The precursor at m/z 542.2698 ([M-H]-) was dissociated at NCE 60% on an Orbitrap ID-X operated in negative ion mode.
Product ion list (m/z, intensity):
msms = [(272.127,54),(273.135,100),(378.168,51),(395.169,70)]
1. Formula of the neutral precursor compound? C27H35F2N7O3
2. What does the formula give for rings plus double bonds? 13
3. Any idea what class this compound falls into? Pyrimidodiazepines
4. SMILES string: COc1cc(C(=O)NC2CCN(C)CC2)ccc1Nc1ncc2c(n1)N(C1CCCC1)CC(F)(F)C(=O)N2C
